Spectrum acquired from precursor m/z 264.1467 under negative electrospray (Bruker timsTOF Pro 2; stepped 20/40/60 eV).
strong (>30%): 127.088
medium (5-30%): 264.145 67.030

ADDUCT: [M-H]-
FORMULA: C12H19N5O2
FRAGMENTS: 127.088 C6H11N2O-; 67.030 C3H3N2-
SMILES: CC(=O)N1CCN(C(=O)NCCn2ccnc2)CC1
